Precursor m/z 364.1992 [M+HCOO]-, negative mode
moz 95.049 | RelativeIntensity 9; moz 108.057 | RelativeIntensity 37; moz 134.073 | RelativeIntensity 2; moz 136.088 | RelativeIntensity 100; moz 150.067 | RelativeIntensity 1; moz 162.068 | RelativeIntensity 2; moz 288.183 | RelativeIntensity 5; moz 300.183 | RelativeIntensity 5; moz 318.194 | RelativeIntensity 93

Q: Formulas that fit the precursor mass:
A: C16H25N5O2 (+0.5 ppm), C13H26FN5O3 (-3.0 ppm), C11H25F4N5O (+4.6 ppm); 10 CHNOPSFCl formulas within 10 ppm
Q: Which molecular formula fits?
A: C16H25N5O2
Q: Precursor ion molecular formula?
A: C17H26N5O4-
Q: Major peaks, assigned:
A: 318.194 C16H24N5O2-; 136.088 C7H10N3-; 108.057 C5H6N3-
Q: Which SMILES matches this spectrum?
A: Cc1nnc2n1CC(C(=O)NCC1(N3CCOCC3)CC1)CC2
Q: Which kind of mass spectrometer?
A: Bruker timsTOF Pro 2
Q: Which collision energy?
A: 40 eV
Q: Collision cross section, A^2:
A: 189.9
